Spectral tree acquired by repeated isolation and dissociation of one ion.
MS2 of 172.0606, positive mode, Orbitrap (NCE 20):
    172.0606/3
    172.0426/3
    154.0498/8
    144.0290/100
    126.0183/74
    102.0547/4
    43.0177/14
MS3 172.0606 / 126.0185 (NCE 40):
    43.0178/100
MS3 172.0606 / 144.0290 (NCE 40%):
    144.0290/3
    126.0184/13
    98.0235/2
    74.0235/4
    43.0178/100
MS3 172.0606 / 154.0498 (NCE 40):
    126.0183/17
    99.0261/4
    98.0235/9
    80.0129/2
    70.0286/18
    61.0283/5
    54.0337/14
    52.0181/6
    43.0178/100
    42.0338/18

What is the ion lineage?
C7H10NO4+, minus C2H6O gives C5H4NO3+
C7H10NO4+, minus C2H4 gives C5H6NO4+
C7H10NO4+, minus H2O gives C7H8NO3+
How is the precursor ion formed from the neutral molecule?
[M+H]+
What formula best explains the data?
C7H9NO4
Tentative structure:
CCOc1oc(C)nc1C(=O)O
